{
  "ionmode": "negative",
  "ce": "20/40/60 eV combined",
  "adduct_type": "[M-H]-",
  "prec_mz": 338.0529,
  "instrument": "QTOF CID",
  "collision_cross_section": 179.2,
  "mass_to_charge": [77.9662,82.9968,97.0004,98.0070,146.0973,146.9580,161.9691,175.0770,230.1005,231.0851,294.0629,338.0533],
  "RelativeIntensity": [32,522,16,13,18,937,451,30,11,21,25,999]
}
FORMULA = C15H17NO4S2
GROUPS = carboxylic acid; sulfonamide; benzene ring; thiophene
SMILES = Cc1cc(C)cc(CC(NS(=O)(=O)c2ccsc2)C(=O)O)c1
NAME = 3-(3,5-dimethylphenyl)-2-(thiophene-3-sulfonamido)propanoic acid
